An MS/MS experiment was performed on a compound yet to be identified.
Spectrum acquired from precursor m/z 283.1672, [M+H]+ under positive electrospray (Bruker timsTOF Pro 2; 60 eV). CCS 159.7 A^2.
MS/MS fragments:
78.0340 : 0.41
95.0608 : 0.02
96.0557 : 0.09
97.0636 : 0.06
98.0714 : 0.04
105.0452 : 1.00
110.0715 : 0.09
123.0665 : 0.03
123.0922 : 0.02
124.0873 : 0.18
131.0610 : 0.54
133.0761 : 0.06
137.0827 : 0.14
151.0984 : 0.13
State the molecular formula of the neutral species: C15H18N6. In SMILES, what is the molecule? N1(Cc2cn3ccccc3n2)CCn2c(CC)nnc2C1.
